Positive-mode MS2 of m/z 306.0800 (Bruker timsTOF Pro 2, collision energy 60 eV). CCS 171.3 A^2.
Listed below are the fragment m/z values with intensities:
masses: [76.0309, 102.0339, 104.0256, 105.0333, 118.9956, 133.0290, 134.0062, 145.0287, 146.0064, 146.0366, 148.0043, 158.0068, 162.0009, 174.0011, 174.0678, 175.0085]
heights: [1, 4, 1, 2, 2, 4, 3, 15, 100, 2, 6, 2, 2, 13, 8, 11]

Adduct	[M+H]+
Formula	C15H15NO4S
Smiles	CCOC(=O)c1nc(-c2ccc3c(c2)OCCCO3)cs1
